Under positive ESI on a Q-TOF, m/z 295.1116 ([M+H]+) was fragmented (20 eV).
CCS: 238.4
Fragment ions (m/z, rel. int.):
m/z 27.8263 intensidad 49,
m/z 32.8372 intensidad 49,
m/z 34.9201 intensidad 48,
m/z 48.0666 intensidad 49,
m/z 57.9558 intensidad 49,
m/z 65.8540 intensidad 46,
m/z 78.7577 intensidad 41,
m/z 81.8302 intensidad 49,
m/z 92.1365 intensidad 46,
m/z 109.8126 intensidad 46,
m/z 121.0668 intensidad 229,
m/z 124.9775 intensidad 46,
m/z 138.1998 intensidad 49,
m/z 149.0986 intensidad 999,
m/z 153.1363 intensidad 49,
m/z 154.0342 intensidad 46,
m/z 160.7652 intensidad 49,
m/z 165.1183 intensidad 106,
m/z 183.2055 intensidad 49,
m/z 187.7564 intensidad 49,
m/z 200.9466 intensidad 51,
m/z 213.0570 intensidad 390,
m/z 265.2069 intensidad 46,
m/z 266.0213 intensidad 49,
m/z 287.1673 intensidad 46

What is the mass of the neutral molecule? 294.1038. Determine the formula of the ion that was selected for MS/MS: C14H19N2O3S+. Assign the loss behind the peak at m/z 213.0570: C4H6N2. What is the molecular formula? C14H18N2O3S. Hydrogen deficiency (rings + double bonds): 7. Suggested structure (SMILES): CCOc1ccc(S(=O)(=O)n2ccc(C)n2)c(C)c1C.
